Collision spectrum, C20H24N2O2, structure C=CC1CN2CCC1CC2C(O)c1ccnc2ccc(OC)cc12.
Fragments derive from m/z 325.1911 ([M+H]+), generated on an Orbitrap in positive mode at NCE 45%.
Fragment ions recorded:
mass=79.054;height=50
mass=81.070;height=100
mass=160.076;height=57
mass=172.076;height=46
mass=184.076;height=63
mass=186.092;height=36
mass=307.181;height=36
mass=325.191;height=47
